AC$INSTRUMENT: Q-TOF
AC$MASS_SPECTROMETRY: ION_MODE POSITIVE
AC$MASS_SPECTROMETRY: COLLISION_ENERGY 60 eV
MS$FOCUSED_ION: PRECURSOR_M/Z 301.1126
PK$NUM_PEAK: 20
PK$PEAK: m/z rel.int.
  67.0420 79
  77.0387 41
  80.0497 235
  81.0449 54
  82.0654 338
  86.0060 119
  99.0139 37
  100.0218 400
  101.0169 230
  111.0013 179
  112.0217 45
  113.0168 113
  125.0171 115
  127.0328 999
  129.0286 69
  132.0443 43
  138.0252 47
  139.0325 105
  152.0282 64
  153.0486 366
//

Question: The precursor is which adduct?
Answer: [M+H]+
Question: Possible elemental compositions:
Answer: C12H23ClFO3P (-1.4 ppm), C13H23Cl2FO2 (-2.0 ppm), C15H16N4OS (+2.8 ppm), C14H18ClFN2O2 (+4.1 ppm); 42 CHNOPSFCl formulas within 10 ppm
Question: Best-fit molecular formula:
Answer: C15H16N4OS
Question: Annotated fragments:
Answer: 153.0486 C7H9N2S+; 127.0328 C5H7N2S+; 125.0171 C5H5N2S+; 111.0013 C4H3N2S+; 101.0169 C3H5N2S+; 86.0060 C3H4NS+; 82.0654 C5H8N+; 80.0497 C5H6N+
Question: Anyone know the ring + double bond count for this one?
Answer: 10
Question: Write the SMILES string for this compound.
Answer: c1ccc2oc(CN3CCN(c4nccs4)CC3)nc2c1
